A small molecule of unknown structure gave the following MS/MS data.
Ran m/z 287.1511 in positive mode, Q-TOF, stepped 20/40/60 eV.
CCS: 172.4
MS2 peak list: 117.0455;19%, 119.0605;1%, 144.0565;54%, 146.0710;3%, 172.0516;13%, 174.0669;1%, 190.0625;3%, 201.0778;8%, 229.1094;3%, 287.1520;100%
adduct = [M+H]+
formula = C15H18N4O2
groups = amide; pyridine; imidazole
smiles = O1CCCN(C(=O)c2ccnc(-c3ncc[nH]3)c2)C(C)C1
name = 4-[2-(1H-imidazol-2-yl)pyridine-4-carbonyl]-3-methyl-1,4-oxazepane
